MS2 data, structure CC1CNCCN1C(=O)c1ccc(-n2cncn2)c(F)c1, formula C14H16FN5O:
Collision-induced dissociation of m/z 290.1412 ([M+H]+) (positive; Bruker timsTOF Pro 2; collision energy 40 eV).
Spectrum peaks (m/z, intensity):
| m/z | rel. int. | ion |
|---|---|---|
| 108.025 | 382 | C6H3FN+ |
| 135.036 | 77 |  |
| 136.020 | 245 | C7H3FNO+ |
| 162.047 | 32 | C8H5FN3+ |
| 163.031 | 937 |  |
| 190.042 | 999 | C9H5FN3O+ |
| 233.084 | 34 | C11H10FN4O+ |
| 290.142 | 38 | C14H17FN5O+ |
CCS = 198.7
